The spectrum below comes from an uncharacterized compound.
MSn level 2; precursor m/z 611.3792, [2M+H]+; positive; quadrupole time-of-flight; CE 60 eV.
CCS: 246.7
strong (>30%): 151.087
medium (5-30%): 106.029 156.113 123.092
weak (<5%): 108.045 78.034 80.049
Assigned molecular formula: C15H23N5O2. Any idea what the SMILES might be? CN(C)C(=O)c1ccc(CNc2nnc(CC(C)(C)C)o2)[nH]1.
